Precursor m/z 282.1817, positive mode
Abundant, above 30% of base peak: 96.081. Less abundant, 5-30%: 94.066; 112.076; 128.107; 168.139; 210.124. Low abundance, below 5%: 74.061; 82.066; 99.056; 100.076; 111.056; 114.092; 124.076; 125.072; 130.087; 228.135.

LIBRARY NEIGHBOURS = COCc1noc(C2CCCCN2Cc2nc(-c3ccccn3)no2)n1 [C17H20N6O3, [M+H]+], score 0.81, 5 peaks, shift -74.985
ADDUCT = [M+H]+
CANDIDATE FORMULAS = C14H23N3O3 (+1.7 ppm), C9H24ClN7O (+4.8 ppm), C8H24N7O2P (+5.4 ppm); 10 CHNOPSFCl formulas within 10 ppm
FORMULA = C14H23N3O3
PRECURSOR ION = C14H24N3O3+
FRAGMENTS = 210.124 C10H16N3O2+, 168.139 C10H18NO+, 128.107 C7H14NO+, 114.092 C6H12NO+, 112.076 C6H10NO+, 100.076 C5H10NO+, 96.081 C6H10N+, 94.066 C6H8N+
RDBE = 5
SMILES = Cn1cc(OC2CN(CCOC3CCC3)CC2O)cn1
NAME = (3R,4R)-1-(2-cyclobutoxyethyl)-4-[(1-methyl-1H-pyrazol-4-yl)oxy]pyrrolidin-3-ol
INSTRUMENT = Bruker timsTOF Pro 2
COLLISION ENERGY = 40 eV
CCS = 172.3
